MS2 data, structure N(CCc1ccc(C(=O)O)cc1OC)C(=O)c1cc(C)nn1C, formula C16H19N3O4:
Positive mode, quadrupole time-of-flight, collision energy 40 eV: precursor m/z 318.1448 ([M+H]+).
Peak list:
High: 123.0561 [C6H7N2O+]	161.0610 [C10H9O2+]. Mid: 96.0688 [C5H8N2+]	97.0769 [C5H9N2+]	103.0550 [C8H7+]	105.0709 [C8H9+]	118.0424 [C6H4N3+]	133.0657 [C9H9O+]	149.0607 [C9H9O2+]	152.0830 [C7H10N3O+]	179.0712 [C10H11O3+]. Low: 77.0393 [C6H5+]	79.0550 [C6H7+]	81.0453 [C4H5N2+]	131.0501 [C9H7O+]	135.0816 [C9H11O+]	164.0480	180.0692.
Collision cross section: 172.6
